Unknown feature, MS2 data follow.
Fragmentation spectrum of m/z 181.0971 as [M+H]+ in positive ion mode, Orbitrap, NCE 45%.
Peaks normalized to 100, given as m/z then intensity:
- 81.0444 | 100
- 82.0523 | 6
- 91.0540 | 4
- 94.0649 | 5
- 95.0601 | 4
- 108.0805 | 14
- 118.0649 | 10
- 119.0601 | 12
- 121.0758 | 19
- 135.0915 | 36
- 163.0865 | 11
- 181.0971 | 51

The [M+H]+ assignment implies a neutral mass of 181.0971 - 1.0073 = 180.0898 Da.
Tolerance 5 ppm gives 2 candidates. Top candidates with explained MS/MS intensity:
C9H12N2O2 -0.3 ppm, 100%
C4H13ClN6 +4.5 ppm, 0%
m/z 135.0915 is explained by C9H12N2O2 as C8H11N2+; no subformula of C4H13ClN6 matches it.
Of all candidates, C9H12N2O2 explains the product ions best (-0.3 ppm, RDBE 5).
Explaining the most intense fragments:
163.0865 C9H11N2O+, loss of water (H2O)
135.0915 C8H11N2+, loss of formic acid (or H2O + CO) (CH2O2)
121.0758 C7H9N2+, loss of acetic acid (C2H4O2)
119.0601 C7H7N2+, loss of C2H6O2
81.0444 C4H5N2+, loss of C5H8O2
Substructure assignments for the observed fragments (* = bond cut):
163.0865 *C(=O)CC1CCn2cncc2C1
135.0915 *CC1CCn2cncc2C1
121.0758 *C1CCn2cncc2C1
119.0601 *C1CCn2cncc2C1
The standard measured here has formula C9H12N2O2 and structure C(C(=O)O)C1CCn2cncc2C1.
Stereoisomers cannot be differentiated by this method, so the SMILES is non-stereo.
